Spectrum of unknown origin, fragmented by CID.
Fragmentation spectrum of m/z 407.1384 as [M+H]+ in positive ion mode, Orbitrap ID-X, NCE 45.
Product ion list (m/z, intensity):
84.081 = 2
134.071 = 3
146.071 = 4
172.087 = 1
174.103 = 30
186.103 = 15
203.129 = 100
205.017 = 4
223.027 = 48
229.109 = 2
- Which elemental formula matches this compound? C21H19ClN6O
- Give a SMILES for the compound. N1(C(=O)c2cc(-c3ccc(Cl)cc3)n[nH]2)CCCC(c2nnc3ccccn23)C1
